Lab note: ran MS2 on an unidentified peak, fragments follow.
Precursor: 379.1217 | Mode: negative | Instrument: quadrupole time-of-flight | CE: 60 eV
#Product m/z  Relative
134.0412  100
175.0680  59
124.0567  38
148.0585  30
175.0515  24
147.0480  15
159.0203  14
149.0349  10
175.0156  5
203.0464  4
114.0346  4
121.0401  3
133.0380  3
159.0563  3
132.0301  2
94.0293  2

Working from [M-H]-: M = 379.1217 + 1.0073 = 380.1290 Da.
Taking C20H17FN4O3 from the 132 candidates at 10 ppm (+1.3 ppm error, RDBE 14).
Peak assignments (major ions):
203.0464 C10H7N2O3-, loss of C10H9FN2
175.0680 C10H8FN2-, loss of C10H8N2O3
175.0515 C9H7N2O2-, loss of C11H9FN2O
175.0156 C8H3N2O3-, loss of C12H13FN2
159.0203 C8H3N2O2-, loss of C12H13FN2O
149.0349 C7H5N2O2-, loss of C13H11FN2O
114.0346 C8H4N-, loss of C12H12FN3O3
Bond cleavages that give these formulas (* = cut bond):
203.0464 *C(=O)Nc1ccc2c(c1)NC(=O)C(C)O2
175.0680 *c1ccn(-c2ccc(F)cc2C)n1
175.0515 *Nc1ccc2c(c1)NC(=O)C(C)O2
159.0203 *Nc1ccc2c(c1)NC(=O)C(*)O2
Output: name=1-(4-fluoro-2-methylphenyl)-N-(2-methyl-3-oxo-3,4-dihydro-2H-1,4-benzoxazin-6-yl)-1H-pyrazole-3-carboxamide; formula=C20H17FN4O3; smiles=Cc1cc(F)ccc1-n1ccc(C(=O)Nc2ccc3c(c2)NC(=O)C(C)O3)n1
